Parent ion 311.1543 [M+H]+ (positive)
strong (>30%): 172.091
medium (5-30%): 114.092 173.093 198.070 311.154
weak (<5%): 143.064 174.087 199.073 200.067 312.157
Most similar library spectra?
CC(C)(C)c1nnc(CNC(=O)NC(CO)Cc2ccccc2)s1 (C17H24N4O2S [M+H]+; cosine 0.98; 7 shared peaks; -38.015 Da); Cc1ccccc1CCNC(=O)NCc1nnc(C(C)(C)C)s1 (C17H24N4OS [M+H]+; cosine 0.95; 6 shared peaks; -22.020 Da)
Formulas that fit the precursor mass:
C14H19F5N2 (+0.6 ppm), C12H16F2N8 (+1.4 ppm), C14H22N4O2S (+2.2 ppm), C15H23N2O3P (+7.7 ppm); 29 CHNOPSFCl formulas within 10 ppm
Provide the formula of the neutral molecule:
C14H22N4O2S
Mass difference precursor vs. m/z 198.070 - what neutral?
C6H11NO
rdbe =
6
Tentative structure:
CC(C)(C)c1nnc(CNC(=O)NC2CC3CCC2O3)s1
Name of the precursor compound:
3-[(5-tert-butyl-1,3,4-thiadiazol-2-yl)methyl]-1-{7-oxabicyclo[2.2.1]heptan-2-yl}urea
MS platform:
Bruker timsTOF Pro 2
Which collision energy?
20 eV
CCS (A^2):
176.6
